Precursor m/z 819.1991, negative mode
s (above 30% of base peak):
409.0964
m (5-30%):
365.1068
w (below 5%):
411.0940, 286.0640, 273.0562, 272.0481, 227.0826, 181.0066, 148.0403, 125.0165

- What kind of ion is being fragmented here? [2M-H]-
- Formula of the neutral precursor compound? C22H19ClN2O4
- Fragment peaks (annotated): 409.0964 C22H18ClN2O4-; 365.1068 C21H18ClN2O2-; 227.0826 C13H11N2O2-; 125.0165 C7H6Cl-
- Index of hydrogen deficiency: 14
- Give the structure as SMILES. c1ccc(OCc2cccnc2)cc1C(=O)NC(Cc1cccc(Cl)c1)C(=O)O
- Instrument: Bruker timsTOF Pro 2
- Which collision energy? 20/40/60 eV combined
- CCS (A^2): 271.5
